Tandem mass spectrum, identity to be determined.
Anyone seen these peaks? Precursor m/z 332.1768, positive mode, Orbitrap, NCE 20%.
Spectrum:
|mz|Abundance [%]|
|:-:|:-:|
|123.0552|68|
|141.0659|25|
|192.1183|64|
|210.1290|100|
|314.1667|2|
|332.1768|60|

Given [M+H]+, one obtains M = 332.1768 - 1.0073 = 331.1695 Da.
Mass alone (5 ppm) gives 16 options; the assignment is C18H22FN3O2, error -0.2 ppm, RDBE 9.
Fragments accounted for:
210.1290 C12H17FNO+, loss of C6H6N2O
192.1183 C12H15FN+, loss of C6H8N2O2
123.0552 C6H7N2O+, loss of C12H16FNO
For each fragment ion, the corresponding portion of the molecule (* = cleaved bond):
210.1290 *N1CCC(O)(Cc2ccccc2F)CC1
192.1183 *N1CCC(*)(Cc2ccccc2F)CC1
123.0552 *C(=O)CCc1cnc[nH]1
Our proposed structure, O=C(CCc1cnc[nH]1)N1CCC(O)(Cc2ccccc2F)CC1, matches the formula C18H22FN3O2.
